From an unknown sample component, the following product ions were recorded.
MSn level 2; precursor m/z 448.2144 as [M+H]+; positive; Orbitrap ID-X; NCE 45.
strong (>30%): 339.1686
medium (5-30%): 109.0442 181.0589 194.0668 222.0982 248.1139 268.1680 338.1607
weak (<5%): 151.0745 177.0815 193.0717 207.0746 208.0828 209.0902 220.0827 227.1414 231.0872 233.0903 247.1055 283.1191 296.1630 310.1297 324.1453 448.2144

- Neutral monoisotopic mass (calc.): 447.2071
- Elemental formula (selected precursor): C25H27FN5O2+
- Peak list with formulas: 339.1686 C18H21N5O2+, 248.1139 C11H14N5O2+, 194.0668 C7H8N5O2+, 181.0589 C6H7N5O2+, 109.0442 C7H6F+
- Calculated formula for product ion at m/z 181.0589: C6H7N5O2+
- Fragment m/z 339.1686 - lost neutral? C7H6F
- Peaks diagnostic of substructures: 109.0442 = fluorobenzyl
- Formula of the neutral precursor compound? C25H26FN5O2
- Calculate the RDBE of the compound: 15
- functional_groups: aniline nitrogen; benzene ring; piperidine; imidazole; pyrimidine; aryl fluoride
- Predicted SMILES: Cn1c(=O)[nH]c(=O)c2c1nc(N1CCC(Cc3ccccc3)CC1)n2Cc1ccccc1F
